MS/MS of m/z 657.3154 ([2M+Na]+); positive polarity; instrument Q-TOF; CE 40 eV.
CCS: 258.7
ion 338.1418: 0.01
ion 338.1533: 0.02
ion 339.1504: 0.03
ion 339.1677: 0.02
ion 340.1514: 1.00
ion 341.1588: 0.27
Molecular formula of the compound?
C18H23NO4
